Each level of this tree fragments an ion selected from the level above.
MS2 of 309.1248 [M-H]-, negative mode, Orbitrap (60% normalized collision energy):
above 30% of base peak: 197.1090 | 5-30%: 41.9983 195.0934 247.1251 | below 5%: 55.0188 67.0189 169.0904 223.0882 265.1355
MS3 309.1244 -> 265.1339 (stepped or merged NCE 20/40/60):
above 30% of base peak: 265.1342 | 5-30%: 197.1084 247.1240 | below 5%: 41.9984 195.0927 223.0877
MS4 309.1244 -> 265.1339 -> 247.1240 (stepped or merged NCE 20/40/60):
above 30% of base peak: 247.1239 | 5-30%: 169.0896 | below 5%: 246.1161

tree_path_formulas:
C18H17N2O3- -(CO2)-> C17H17N2O- -(H2O)-> C17H15N2-
{"formula": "C18H18N2O3", "smiles": "Cc1ccc(Cc2ccccn2)cc1NC(=O)C1(C(=O)O)CC1"}
